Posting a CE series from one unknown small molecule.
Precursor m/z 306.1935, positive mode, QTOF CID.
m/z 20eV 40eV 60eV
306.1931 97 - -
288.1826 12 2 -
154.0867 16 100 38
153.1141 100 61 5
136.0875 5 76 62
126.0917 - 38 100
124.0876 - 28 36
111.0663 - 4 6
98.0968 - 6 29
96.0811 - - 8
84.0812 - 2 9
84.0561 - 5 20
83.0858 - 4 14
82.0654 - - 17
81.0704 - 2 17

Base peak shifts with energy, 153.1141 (C7H13N4+) first, then 126.0917 (C7H12NO+) at the top of the ramp.
Which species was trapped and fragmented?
[M+H]+
Which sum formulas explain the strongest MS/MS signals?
288.1826 C15H22N5O+, 154.0867 C8H12NO2+, 153.1141 C7H13N4+, 136.0875 C7H10N3+, 126.0917 C7H12NO+, 124.0876 C6H10N3+, 98.0968 C6H12N+, 84.0561 C3H6N3+
Identify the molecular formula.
C15H23N5O2
Best-matching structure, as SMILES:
Cc1nnc(CNC(=O)CC2CCCCNC2=O)n1C1CC1
